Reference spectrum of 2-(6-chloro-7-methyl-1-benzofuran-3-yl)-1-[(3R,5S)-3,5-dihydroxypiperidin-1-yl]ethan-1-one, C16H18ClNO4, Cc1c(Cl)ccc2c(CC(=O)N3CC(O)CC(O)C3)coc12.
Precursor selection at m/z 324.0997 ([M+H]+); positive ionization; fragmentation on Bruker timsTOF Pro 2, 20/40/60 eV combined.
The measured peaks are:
80.049 13
82.065 61
100.076 96
115.055 35
116.063 28
118.087 26
151.032 8
179.026 100
207.021 15
306.090 16
324.100 85
CCS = 175.1
